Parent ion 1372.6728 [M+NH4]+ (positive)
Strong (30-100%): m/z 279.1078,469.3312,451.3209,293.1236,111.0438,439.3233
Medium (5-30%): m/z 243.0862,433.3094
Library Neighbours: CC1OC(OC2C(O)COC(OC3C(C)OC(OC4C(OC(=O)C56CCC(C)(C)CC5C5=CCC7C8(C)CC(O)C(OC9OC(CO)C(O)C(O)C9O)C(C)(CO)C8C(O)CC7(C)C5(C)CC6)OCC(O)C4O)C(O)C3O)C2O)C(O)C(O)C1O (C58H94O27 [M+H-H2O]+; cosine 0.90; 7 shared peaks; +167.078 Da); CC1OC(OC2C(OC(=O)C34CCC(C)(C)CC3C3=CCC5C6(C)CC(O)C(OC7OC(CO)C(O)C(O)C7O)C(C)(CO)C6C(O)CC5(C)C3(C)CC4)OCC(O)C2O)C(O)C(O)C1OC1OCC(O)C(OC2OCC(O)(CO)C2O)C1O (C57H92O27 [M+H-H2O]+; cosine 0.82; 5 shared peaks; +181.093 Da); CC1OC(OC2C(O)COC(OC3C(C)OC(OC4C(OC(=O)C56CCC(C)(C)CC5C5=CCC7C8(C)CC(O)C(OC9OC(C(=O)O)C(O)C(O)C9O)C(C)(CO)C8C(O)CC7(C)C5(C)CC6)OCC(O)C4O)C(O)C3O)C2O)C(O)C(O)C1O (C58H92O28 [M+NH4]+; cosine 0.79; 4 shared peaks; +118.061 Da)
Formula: C63H102O31
Fragments: 293.1236 C12H21O8+; 279.1078 C11H19O8+; 243.0862 C11H15O6+; 111.0438 C6H7O2+
Np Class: Terpenoids / Triterpenoids
Smiles: O1CC(O)C(O)C(OC2OC(C)C(OC3OCC(O)C(OC4OC(C)C(O)C(O)C4O)C3O)C(OC3OCC(O)(CO)C3O)C2O)C1OC(=O)C12CCC(C)(C)CC1C1=CCC3C4(C)CC(O)C(OC5OC(CO)C(O)C(O)C5O)C(C)(CO)C4C(O)CC3(C)C1(C)CC2
Name: Mi-saponin B
Instrument: Orbitrap ID-X
Collision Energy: NCE 20
